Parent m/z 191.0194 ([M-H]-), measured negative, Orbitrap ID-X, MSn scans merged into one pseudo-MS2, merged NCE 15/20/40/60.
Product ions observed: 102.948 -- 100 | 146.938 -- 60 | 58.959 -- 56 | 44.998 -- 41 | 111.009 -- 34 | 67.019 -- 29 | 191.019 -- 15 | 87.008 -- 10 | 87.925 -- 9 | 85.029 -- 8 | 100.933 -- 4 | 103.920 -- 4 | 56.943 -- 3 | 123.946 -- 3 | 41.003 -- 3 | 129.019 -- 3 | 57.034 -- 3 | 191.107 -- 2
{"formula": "C6H8O7", "class": "Carboxylic acids and derivatives / Tricarboxylic acids and derivatives", "np_class": "Fatty acids > Fatty Acids and Conjugates > Hydroxy fatty acids", "groups": "carboxylic acid; alcohol", "smiles": "O=C(O)CC(O)(CC(=O)O)C(=O)O", "name": "citric acid", "reported_from": "Caenorhabditis elegans, Aronia melanocarpa, Vaccinium macrocarpon and others"}
